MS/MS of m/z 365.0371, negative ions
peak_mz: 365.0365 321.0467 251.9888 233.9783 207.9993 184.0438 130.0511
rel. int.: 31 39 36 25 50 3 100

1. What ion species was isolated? [M-H]-
2. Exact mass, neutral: 366.0441
3. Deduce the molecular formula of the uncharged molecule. C16H15ClN2O4S
4. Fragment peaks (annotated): 321.0467 C15H14ClN2O2S-; 207.9993 C10H7ClNS-; 130.0511 C5H8NO3-
5. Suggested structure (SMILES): O=C(O)C1COCCN1C(=O)Cc1csc(-c2ccccc2Cl)n1
6. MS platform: Bruker timsTOF Pro 2
7. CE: 20 eV
8. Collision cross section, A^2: 187.4
